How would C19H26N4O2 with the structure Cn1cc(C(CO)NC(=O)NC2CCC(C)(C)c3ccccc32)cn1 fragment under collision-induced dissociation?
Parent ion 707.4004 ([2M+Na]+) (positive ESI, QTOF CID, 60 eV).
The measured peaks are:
198.125 5 C12H17NNa+
365.194 100 C19H26N4NaO2+
Ion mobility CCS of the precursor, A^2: 271.9
